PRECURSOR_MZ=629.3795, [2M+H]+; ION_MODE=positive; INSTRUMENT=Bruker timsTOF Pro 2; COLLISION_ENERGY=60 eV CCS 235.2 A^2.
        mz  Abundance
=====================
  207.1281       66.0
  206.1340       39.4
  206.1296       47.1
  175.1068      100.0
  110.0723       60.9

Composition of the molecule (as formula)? C16H22N6O
What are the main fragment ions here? 206.1296 C11H16N3O+; 110.0723 C5H8N3+
Molecule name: 2-[(2S,4R)-4-methoxy-2-{5H,6H,7H-pyrrolo[2,1-c][1,2,4]triazol-3-yl}pyrrolidin-1-yl]-4,5-dimethylpyrimidine
Identify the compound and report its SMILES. C1Cc2nnc(C3CC(OC)CN3c3ncc(C)c(C)n3)n2C1
